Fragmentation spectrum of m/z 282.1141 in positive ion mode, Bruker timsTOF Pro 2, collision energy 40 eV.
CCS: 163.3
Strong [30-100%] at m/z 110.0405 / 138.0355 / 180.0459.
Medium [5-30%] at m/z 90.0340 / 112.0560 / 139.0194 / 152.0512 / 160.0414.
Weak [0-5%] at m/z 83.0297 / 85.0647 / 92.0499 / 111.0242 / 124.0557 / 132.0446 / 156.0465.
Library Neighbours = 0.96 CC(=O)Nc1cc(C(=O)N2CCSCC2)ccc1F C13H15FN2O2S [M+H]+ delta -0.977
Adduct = [M+H]+
Formula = C14H16FNO4
Smiles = CC(=O)Nc1cc(C(=O)OCC2(C)COC2)ccc1F
Name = (3-methyloxetan-3-yl)methyl 3-acetamido-4-fluorobenzoate
